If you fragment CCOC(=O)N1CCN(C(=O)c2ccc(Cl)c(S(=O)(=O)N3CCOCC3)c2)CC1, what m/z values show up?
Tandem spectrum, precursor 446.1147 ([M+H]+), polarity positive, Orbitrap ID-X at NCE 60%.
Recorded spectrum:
mz = np.array([56.0494, 84.0442, 138.9943, 139.0059, 154.9894, 167.0011, 202.9567])
rel_int = np.array([21, 100, 20, 23, 52, 15, 25])
assignment = ["C3H6N+", "C4H6NO+", "C7H4ClO+", "", "", "", "C7H4ClO3S+"]
